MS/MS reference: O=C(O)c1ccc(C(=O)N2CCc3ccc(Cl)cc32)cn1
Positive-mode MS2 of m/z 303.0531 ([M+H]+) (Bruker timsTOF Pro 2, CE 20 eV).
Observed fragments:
peaks <- data.frame(mz = c(180.0216, 222.0792, 257.0481, 275.0583, 285.0432, 303.0539),
  rel = c(19, 4, 100, 4, 48, 26))
